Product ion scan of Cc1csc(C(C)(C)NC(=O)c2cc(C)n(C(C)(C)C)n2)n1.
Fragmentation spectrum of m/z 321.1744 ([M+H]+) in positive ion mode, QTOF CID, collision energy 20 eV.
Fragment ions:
321.1753(13) (C16H25N4OS+);182.1295(16) (C9H16N3O+);140.0536(100) (C7H10NS+);126.0668(17) (C5H8N3O+);109.0405(3) (C5H5N2O+)
CCS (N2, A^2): 181.5
